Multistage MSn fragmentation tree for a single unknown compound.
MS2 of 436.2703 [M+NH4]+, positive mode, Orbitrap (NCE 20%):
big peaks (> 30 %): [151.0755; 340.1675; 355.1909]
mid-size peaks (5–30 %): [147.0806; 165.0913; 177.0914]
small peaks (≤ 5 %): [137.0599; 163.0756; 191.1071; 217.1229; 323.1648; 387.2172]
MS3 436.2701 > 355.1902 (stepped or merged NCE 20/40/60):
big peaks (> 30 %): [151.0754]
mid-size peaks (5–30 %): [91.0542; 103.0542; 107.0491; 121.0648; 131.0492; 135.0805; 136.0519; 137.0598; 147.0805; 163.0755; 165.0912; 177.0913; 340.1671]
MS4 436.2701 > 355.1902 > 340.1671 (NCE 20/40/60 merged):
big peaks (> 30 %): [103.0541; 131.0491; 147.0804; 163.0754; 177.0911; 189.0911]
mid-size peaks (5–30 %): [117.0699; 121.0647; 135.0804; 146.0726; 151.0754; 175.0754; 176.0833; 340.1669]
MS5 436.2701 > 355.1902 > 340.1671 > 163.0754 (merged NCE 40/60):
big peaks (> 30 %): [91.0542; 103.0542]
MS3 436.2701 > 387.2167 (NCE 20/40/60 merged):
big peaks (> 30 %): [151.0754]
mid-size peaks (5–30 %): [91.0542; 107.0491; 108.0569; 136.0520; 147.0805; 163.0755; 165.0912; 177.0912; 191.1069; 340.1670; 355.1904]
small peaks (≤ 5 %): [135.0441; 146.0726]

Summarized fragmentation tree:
C24H38NO6+ -(C2H11NO2)-> C22H27O4+ -(CH3)-> C21H24O4+ -(C11H13O2)-> C10H11O2+
C24H38NO6+ -(CH7NO)-> C23H31O5+
Formula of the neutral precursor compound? C24H34O6
Inferred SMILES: COCC(Cc1ccc(OC)c(OC)c1)C(COC)Cc1ccc(OC)c(OC)c1
What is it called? Phyllanthin
Best-known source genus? Phyllanthus
